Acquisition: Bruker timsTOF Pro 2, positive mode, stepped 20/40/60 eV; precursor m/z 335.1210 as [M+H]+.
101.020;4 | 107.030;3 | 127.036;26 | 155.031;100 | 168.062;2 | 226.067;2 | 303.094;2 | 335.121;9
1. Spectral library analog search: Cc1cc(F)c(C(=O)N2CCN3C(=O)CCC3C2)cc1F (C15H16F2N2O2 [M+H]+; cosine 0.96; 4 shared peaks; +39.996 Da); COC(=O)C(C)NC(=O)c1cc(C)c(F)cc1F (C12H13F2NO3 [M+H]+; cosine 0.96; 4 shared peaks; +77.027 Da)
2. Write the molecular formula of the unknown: C17H16F2N2O3
3. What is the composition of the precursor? C17H17F2N2O3+
4. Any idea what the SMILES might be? COC(=O)CN(C(=O)c1cc(C)c(F)cc1F)c1cccc(C)n1
